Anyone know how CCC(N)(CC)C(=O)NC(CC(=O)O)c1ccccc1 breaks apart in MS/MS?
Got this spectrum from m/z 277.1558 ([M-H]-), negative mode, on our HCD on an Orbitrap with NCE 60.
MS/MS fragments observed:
over 30%: 41.9981 [CNO-] 129.1028 [C6H13N2O-]. 5 to 30%: 44.0138 [CH2NO-] 59.0132 [C2H3O2-] 112.0765 [C6H10NO-].
